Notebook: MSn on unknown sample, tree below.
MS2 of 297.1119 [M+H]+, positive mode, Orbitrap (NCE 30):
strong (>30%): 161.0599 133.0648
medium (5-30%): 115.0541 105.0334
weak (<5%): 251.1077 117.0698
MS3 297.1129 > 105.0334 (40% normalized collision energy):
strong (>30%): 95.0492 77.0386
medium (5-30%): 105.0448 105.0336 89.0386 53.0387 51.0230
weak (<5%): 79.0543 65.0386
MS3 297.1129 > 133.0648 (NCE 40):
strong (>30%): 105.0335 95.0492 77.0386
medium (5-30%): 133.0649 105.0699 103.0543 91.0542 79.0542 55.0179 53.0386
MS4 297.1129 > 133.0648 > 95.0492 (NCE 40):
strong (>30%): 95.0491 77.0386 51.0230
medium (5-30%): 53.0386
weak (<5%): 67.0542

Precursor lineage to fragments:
C18H17O4+ -(C11H12O3)-> C7H5O+
C18H17O4+ -(C9H8O3)-> C9H9O+ -(C3H2)-> C6H7O+
Question: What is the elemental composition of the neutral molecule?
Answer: C18H16O4
Question: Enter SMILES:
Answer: C(CC(=O)c1ccc2c(c1)OCCO2)C(=O)c1ccccc1
Question: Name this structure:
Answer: Dalosirvat
